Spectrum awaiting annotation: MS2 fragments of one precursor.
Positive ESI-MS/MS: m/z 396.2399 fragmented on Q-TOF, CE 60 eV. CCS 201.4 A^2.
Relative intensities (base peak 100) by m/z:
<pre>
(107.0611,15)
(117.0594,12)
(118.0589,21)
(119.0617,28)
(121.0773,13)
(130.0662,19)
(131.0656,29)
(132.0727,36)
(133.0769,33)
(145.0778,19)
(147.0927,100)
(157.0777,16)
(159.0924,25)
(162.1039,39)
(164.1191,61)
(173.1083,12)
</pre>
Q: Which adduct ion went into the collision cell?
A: [M+H]+
Q: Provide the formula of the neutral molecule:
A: C22H29N5O2
Q: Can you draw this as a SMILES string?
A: COCCn1nccc1C12CCC(C1)C2C(=O)N1CCC(c2ncccn2)CC1
Q: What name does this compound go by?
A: 2-(1-{1-[1-(2-methoxyethyl)-1H-pyrazol-5-yl]bicyclo[2.1.1]hexane-5-carbonyl}piperidin-4-yl)pyrimidine
